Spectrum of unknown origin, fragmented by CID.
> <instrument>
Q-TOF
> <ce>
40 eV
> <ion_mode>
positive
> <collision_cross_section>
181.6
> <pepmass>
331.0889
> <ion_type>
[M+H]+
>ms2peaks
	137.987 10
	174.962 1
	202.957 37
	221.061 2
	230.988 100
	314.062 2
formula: C14H19ClN2O3S
smiles: Clc1ccc(S(=O)(=O)CC)cc1C(=O)N1CCCC(N)C1
